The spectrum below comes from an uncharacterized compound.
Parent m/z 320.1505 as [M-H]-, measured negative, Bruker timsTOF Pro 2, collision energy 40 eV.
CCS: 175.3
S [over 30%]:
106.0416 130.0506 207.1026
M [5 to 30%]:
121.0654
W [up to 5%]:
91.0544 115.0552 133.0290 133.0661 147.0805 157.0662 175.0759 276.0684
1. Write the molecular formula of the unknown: C17H23NO5
2. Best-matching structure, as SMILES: O=C(CC(C)Cc1ccccc1OC)N1CCOCC1C(=O)O
